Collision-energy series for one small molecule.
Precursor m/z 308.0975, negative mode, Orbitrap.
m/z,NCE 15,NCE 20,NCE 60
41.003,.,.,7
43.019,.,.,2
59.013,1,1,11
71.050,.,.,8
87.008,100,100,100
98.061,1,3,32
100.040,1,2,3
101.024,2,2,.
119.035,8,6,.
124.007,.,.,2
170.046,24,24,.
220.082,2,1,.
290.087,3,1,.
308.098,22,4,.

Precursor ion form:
[M-H]-
Major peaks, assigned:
170.046 C7H8NO4-, 98.061 C5H8NO-, 87.008 C3H3O3-, 59.013 C2H3O2-
Which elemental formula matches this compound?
C11H19NO9
State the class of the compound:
Organooxygen compounds / Carbohydrates and carbohydrate conjugates
Known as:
N-acetylneuraminic acid
Candidate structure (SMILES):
N(C(C)=O)C1C(O)CC(O)(C(=O)O)OC1C(O)C(O)CO
